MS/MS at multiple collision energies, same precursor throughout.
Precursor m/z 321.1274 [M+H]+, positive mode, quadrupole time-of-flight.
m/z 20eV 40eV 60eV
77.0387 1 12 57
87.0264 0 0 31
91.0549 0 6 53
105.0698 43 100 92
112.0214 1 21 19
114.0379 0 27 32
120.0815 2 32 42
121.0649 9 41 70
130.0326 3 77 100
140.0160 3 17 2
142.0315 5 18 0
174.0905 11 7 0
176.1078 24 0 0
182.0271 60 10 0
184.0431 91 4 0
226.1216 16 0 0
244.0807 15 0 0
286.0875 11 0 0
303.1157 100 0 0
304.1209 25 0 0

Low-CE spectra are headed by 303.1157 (C16H19N2O2S+); high-CE spectra are headed by 130.0326 (C5H8NOS+).
- Which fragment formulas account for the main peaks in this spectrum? 303.1157 C16H19N2O2S+, 286.0875 C16H16NO2S+, 184.0431 C8H10NO2S+, 182.0271 C8H8NO2S+, 176.1078 C11H14NO+, 174.0905 C11H12NO+, 142.0315 C6H8NOS+, 140.0160 C6H6NOS+
- What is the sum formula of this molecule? C16H20N2O3S
- SMILES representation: Cc1sc(=O)n(CCC(=O)NCc2cccc(CO)c2)c1C
- What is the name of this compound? 3-(4,5-dimethyl-2-oxo-2,3-dihydro-1,3-thiazol-3-yl)-N-{[3-(hydroxymethyl)phenyl]methyl}propanamide
